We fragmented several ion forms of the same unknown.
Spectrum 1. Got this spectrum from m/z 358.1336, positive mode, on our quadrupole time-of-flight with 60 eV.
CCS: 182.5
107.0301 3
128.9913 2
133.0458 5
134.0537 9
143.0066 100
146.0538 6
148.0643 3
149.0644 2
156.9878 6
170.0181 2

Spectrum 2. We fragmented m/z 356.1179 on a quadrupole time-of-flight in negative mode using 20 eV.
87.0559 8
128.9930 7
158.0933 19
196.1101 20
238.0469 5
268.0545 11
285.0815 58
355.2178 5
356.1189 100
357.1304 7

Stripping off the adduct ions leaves 357.1263 from 358.1336 as [M+H]+, 357.1252 from 356.1179 as [M-H]-.
Question: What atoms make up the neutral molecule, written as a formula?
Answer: C16H21ClFN3O3
Question: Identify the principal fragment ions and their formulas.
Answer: from the [M+H]+ precursor, 156.9878 C7H3ClFO+; 143.0066 C7H5ClF+; 133.0458 C9H6F+
Question: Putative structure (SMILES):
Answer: CCNC(=O)NC(=O)C(C)NC1CCOC1c1ccc(Cl)c(F)c1
